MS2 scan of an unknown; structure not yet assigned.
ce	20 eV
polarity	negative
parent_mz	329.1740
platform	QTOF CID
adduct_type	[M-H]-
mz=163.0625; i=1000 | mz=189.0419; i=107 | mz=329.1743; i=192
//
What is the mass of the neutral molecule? 330.1804. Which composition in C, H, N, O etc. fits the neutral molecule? C16H22N6O2. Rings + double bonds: 9. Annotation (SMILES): O=C(NCc1nc(-c2ccco2)n[nH]1)NCC1CCN(C2CC2)C1.
